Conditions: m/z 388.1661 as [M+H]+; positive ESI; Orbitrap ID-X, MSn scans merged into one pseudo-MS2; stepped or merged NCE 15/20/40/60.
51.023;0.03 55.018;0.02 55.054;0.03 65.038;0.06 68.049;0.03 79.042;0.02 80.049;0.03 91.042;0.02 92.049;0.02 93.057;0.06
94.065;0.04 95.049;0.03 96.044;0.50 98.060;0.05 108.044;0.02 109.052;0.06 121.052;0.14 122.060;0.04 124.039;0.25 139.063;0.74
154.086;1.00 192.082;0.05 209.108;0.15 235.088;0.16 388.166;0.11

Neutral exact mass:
387.1594
So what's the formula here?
C20H22FN3O4
Q: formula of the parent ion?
C20H23FN3O4+
Determine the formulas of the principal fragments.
154.086 C8H12NO2+; 139.063 C7H9NO2+; 96.044 C5H6NO+
Can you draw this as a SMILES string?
COc1cccc(NC(=O)NCC2CC(=O)N(c3ccc(F)cc3)C2)c1OC
